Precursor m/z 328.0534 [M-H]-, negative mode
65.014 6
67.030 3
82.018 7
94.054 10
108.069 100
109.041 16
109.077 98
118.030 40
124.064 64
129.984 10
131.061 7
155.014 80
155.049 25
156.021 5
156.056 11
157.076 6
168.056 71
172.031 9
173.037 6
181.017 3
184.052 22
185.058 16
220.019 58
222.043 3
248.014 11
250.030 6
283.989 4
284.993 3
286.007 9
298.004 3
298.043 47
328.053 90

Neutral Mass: 329.0601
Formula: C13H16ClN3O3S
Smiles: CC(C)n1cnc(S(=O)(=O)Nc2cccc(CO)c2Cl)c1
Instrument: Bruker timsTOF Pro 2
Collision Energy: 40 eV
Ccs: 177.1
